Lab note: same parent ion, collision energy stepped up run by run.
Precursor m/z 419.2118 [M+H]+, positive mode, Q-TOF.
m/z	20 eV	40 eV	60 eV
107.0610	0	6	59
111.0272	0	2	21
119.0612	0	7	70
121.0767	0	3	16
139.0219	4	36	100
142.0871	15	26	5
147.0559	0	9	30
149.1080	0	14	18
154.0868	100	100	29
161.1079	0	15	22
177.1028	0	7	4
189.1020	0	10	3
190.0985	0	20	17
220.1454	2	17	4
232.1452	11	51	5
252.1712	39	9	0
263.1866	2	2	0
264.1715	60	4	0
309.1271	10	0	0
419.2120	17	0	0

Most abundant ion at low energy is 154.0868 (C8H12NO2+); at high energy it is 139.0219 (C7H7OS+).
{"fragments": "264.1715 C14H22N3O2+, 252.1712 C13H22N3O2+, 232.1452 C13H18N3O+, 220.1454 C12H18N3O+, 190.0985 C10H12N3O+, 161.1079 C10H13N2+, 154.0868 C8H12NO2+, 149.1080 C9H13N2+", "formula": "C21H30N4O3S", "smiles": "COCCN1C(=O)CC(CNC(=O)c2cc(C)sc2C)C1c1cnn(C(C)C)c1"}
